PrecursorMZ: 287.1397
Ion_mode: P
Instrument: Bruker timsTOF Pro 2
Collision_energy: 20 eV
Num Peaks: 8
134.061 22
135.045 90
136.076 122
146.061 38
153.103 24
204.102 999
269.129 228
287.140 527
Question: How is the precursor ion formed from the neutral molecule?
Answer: [M+H]+
Question: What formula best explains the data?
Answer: C16H18N2O3
Question: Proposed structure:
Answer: Cc1cc(C2CCCN2Cc2ccccc2C(=O)O)no1
